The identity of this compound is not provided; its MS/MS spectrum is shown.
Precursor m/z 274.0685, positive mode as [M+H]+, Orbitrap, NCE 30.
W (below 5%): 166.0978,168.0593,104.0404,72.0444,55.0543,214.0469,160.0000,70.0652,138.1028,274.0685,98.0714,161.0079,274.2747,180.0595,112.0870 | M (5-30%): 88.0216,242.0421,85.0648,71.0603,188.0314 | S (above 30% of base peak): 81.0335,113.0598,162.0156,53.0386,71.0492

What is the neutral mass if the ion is [M+H]+? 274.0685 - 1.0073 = 273.0612 Da.
With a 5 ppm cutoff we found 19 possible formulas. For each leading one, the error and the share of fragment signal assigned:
C12H10F3NO3 -0.2 ppm, 72%
C10H15N3O2S2 +2.4 ppm, 100%
C6H11F3N5O2P +3.6 ppm, 94%
C15H9F2NO2 +4.0 ppm, 90%
C8H17FNO4PS +4.5 ppm, 95%
The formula C10H15N3O2S2 best accounts for the observed fragments, at +2.4 ppm and RDBE 5.
Explaining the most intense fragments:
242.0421 C9H12N3OS2+, loss of methanol (CH4O)
162.0156 C4H8N3S2+, loss of C6H8O2
113.0598 C6H9O2+, loss of C4H7N3S2
85.0648 C5H9O+, loss of C5H7N3OS2
81.0335 C5H5O+, loss of C5H11N3OS2
71.0492 C4H7O+, loss of C6H9N3OS2
53.0386 C4H5+, loss of C6H11N3O2S2
Substructure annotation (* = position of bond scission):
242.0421 *C(=O)C(Sc1nnc(N(C)C)s1)C1CC1
162.0156 *Sc1nnc(N(C)C)s1
113.0598 *C(C(=O)OC)C1CC1
85.0648 *C(=O)C(*)C1CC1
Candidate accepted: S(c1nnc(N(C)C)s1)C(C(=O)OC)C1CC1, C10H15N3O2S2.
